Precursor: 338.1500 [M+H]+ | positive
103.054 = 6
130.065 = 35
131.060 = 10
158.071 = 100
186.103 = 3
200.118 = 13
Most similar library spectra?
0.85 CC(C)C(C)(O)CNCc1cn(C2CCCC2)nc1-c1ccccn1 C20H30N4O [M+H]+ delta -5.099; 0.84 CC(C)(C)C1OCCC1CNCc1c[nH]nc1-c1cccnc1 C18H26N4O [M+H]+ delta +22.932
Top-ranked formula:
C19H19N3O3
Major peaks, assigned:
200.118 C12H14N3+; 186.103 C11H12N3+; 158.071 C9H8N3+
Chemical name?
Voxelotor
What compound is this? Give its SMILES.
CC(C)n1nccc1-c1ncccc1COc1cccc(O)c1C=O
Which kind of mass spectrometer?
Orbitrap ID-X
Energy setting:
stepped or merged NCE 20/30/60
